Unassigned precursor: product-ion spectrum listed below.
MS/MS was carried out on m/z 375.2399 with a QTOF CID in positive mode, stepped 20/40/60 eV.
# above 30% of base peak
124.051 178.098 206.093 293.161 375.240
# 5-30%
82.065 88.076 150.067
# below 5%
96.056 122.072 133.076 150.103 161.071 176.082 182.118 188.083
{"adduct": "[M+H]+", "formula": "C20H30N4O3", "smiles": "O=C(C1CCN(c2cncc(OCC3CCCC3)n2)CC1)N1CCOCC1"}
